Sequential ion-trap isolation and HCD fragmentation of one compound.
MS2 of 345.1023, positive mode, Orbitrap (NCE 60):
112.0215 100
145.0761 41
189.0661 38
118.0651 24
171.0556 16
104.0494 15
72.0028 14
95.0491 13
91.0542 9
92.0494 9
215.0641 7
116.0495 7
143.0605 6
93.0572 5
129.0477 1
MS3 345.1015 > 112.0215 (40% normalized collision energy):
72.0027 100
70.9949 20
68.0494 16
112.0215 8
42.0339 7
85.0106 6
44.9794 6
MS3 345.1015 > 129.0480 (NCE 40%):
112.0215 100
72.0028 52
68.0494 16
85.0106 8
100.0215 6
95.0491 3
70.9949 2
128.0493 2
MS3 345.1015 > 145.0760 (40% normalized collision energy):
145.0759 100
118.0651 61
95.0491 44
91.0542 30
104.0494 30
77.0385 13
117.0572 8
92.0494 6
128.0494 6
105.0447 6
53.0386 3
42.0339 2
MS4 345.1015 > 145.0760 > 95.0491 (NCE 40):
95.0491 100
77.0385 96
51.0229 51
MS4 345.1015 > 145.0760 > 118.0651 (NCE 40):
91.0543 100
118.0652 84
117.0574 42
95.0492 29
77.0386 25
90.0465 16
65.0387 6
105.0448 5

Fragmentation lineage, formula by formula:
C16H17N4O3S+ -(C11H11N3O3)-> C5H6NS+
C16H17N4O3S+ -(C11H8N2O3)-> C5H9N2S+
C16H17N4O3S+ -(C7H8N2O3S)-> C9H9N2+ -(CHN)-> C8H8N+
ADDUCT: [M+H]+
FORMULA: C16H16N4O3S
SMILES: Cc1csc(CNC(=O)C2CC(C(=O)O)=NN2c2ccccc2)n1
